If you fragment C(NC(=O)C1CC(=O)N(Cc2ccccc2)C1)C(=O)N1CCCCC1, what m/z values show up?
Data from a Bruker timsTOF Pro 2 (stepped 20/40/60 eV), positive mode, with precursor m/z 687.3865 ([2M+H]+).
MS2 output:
86.0970 208
91.0554 138
120.0827 64
225.1245 51
259.1087 52
344.1982 999
